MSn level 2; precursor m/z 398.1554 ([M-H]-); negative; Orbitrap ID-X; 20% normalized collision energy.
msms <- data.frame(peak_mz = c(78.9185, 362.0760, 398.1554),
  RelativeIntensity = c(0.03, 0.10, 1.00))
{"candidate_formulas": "C29H21NO (+0.9 ppm), C21H25N3O3S (+2.5 ppm), C18H24ClF2N5O (-2.7 ppm); 56 CHNOPSFCl formulas within 5 ppm", "formula": "C21H25N3O3S", "smiles": "O=C(Nc1sc2c(c1C(=O)NC1CCC(O)CC1)CCCC2)c1cccnc1"}
